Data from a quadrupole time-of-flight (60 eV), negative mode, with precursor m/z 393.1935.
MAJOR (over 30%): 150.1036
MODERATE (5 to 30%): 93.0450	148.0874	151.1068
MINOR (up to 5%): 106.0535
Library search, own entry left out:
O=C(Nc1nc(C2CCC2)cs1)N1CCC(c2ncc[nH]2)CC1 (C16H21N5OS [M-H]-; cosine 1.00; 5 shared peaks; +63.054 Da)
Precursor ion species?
[M+HCOO]-
Neutral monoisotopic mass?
348.1950
Formula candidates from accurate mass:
C21H24N4O (+0.8 ppm), C20H29ClN2O (-4.4 ppm), C17H30ClFN2O2 (-7.7 ppm); 36 CHNOPSFCl formulas within 10 ppm
Candidate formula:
C21H24N4O
Q: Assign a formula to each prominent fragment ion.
150.1036 C8H12N3-, 148.0874 C8H10N3-, 106.0535 C6H6N2-, 93.0450 C5H5N2-
Q: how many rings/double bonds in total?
12
Groups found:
urea; benzene ring; piperidine; imidazole
Proposed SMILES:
c1cc(C(C)NC(=O)N2CCC(c3c[nH]cn3)CC2)c2ccccc2c1
